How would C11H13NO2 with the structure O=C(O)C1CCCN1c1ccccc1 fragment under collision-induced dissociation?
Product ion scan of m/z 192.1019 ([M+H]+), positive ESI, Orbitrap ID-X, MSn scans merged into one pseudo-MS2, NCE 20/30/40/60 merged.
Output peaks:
mz = [51.023, 77.038, 95.049, 104.049, 106.065, 144.081, 146.096, 192.102]
int = [69, 105, 240, 204, 52, 66, 999, 351]
